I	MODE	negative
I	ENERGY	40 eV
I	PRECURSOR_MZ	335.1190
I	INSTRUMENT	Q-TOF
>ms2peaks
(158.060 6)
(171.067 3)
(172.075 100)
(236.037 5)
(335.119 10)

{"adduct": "[M-H]-", "formula": "C15H20N4O3S", "smiles": "Cn1cnc(-c2cccc(NS(=O)(=O)CC3CCCCO3)c2)n1"}
